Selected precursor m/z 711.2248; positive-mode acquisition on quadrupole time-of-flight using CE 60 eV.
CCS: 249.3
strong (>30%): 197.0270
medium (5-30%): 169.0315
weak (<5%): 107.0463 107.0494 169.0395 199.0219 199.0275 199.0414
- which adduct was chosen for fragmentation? [2M+H]+
- Give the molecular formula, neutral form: C16H21NO6S
- Calculated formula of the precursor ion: C32H43N2O12S2+
- Which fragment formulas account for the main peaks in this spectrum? 197.0270 C9H9O3S+, 169.0315 C8H9O2S+
- Compound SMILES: Cc1ccc(S(C)(=O)=O)cc1C(=O)N(CC(=O)O)C1CCOCC1
